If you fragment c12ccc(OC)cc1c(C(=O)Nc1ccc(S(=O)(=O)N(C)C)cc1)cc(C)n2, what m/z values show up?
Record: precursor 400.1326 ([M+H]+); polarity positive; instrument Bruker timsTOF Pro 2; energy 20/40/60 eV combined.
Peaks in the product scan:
data:
  400.1333: 100
  291.1130: 61
  263.1173: 11
  262.1100: 8
  261.1027: 4
  235.0873: 6
  200.0713: 11
  173.0842: 23
  172.0762: 16
  171.0687: 14
  158.0608: 7
  143.0736: 5
